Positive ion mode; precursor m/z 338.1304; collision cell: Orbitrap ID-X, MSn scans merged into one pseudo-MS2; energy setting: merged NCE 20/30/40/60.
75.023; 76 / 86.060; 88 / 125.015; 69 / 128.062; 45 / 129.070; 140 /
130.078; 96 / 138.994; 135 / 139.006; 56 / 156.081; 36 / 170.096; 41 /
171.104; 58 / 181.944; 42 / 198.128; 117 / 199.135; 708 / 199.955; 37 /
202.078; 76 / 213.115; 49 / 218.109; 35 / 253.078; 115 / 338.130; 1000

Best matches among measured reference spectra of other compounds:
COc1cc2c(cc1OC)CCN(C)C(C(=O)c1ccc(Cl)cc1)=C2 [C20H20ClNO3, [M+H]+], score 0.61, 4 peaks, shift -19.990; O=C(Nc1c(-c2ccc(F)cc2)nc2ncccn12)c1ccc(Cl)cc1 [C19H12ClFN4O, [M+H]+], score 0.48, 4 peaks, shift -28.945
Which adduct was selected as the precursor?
[M+H]+
Which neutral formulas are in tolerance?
C13H21ClF5NO (-0.2 ppm), C21H20ClNO (-0.6 ppm), C19H16FN3O2 (+1.4 ppm); 32 CHNOPSFCl formulas within 5 ppm
So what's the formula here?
C21H20ClNO
Major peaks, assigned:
199.135 C14H17N+, 198.128 C14H16N+, 138.994 C7H4ClO+, 130.078 C10H10+, 129.070 C10H9+
Can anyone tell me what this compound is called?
(2-chlorophenyl)[2-(1-pyrrolidinyl)-3,4-dihydro-1-naphthalenyl]methanone
Elucidated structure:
O=C(C1=C(N2CCCC2)CCc2ccccc21)c1ccccc1Cl
